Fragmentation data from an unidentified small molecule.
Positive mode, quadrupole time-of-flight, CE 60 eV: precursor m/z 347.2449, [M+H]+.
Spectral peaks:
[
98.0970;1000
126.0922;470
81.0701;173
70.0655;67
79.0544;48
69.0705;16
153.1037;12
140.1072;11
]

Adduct [M+H]+ -> M = 347.2449 - 1.0073 = 346.2376 Da
Of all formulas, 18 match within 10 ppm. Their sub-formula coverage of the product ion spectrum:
C16H31FN4O3 -1.1 ppm, 100%
C19H30N4O2 +2.2 ppm, 100%
C17H35N2O3P -2.6 ppm, 100%
Fragment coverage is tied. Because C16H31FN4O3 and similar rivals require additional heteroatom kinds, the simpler C19H30N4O2 is chosen (+2.2 ppm; RDBE 7).
Annotated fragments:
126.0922 C7H12NO+, loss of C12H19N3O
98.0970 C6H12N+, loss of C13H19N3O2
81.0701 C6H9+, loss of C13H22N4O2
79.0544 C6H7+, loss of C13H24N4O2
70.0655 C4H8N+, loss of C15H23N3O2
Substructure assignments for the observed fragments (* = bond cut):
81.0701 *C(*)C1CCCC1
79.0544 *C(*)C1CCCC1
It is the C19H30N4O2 compound drawn as CC(=O)NC(C(=O)N1CCCCC1Cn1cc(C)cn1)C1CCCC1.
